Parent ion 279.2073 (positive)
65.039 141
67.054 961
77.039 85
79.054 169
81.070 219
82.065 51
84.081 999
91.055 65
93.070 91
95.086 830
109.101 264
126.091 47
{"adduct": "[M+H]+", "candidate_formulas": "C9H26N8S (-0.3 ppm), C16H26N2O2 (+2.1 ppm), C11H27ClN6 (+5.2 ppm); 8 CHNOPSFCl formulas within 10 ppm", "formula": "C16H26N2O2", "fragments": "109.101 C8H13+; 95.086 C7H11+; 84.081 C5H10N+; 81.070 C6H9+; 67.054 C5H7+", "diagnostic_ions": "84.081 = tetrahydropyridinium (piperidine type)", "smiles": "C(C(=O)N1CCC(NC(C)=O)CC1)C1CC2CCC1C2", "instrument": "Bruker timsTOF Pro 2", "collision_energy": "60 eV", "ccs": "169.7"}
